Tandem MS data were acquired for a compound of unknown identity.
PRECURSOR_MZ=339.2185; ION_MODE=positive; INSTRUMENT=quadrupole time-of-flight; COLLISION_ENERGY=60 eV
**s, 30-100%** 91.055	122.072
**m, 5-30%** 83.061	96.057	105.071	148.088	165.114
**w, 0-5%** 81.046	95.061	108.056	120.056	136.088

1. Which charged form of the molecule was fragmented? [M+H]+
2. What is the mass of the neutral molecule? 338.2107
3. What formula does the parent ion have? C20H27N4O+
4. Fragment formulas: 165.114 C8H13N4+; 148.088 C8H10N3+; 122.072 C6H8N3+; 105.071 C8H9+; 96.057 C4H6N3+; 95.061 C5H7N2+; 91.055 C7H7+; 83.061 C4H7N2+
5. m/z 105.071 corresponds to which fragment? C8H9+
6. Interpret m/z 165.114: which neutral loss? C12H14O
7. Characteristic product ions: 91.055 = benzyl/tropylium
8. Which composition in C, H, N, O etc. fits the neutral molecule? C20H26N4O
9. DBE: 10
10. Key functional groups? amide, aniline nitrogen, benzene ring, piperazine
11. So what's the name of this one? 4-methyl-3-phenyl-1-[4-(pyridazin-3-yl)piperazin-1-yl]pentan-1-one
12. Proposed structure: CC(C)C(CC(=O)N1CCN(c2cccnn2)CC1)c1ccccc1
